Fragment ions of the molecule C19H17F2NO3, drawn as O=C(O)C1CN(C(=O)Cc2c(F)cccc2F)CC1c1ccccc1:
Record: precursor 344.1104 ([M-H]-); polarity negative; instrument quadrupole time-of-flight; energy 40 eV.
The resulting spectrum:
117.071 (0.876)
127.037 (0.496)
146.097 (0.106)
150.037 (0.554)
190.087 (1.000)
